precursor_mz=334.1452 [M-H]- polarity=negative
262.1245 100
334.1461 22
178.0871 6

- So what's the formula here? C21H21NO3
- Neutral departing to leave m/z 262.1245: C3H4O2
- Which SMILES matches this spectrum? O=C(O)CCN(Cc1ccccc1)C(=O)C1C2Cc3ccccc3C21
- Instrument: Bruker timsTOF Pro 2
- CE: 20 eV
- CCS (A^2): 190.5
